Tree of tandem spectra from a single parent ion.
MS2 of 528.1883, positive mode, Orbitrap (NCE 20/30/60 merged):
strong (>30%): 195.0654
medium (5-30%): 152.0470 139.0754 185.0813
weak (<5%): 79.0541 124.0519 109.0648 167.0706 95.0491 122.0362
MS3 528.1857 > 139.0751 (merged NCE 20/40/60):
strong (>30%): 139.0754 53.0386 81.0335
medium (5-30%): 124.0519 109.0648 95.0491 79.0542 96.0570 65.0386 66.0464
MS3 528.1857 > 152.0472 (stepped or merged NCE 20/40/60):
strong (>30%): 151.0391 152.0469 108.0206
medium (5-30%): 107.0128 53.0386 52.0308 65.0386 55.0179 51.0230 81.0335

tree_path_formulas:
C27H30NO10+ -(C19H19NO8)-> C8H11O2+
C27H30NO10+ -(C19H22NO7)-> C8H8O3+
How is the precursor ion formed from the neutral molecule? [M+H]+
Elemental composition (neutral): C27H29NO10
Class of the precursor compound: Benzene and substituted derivatives / Benzoic acids and derivatives
Report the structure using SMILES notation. COc1cc(C(=O)OCc2cccc(COC(=O)c3cc(OC)c(OC)c(OC)c3)n2)cc(OC)c1OC
Which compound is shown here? Pirozadil
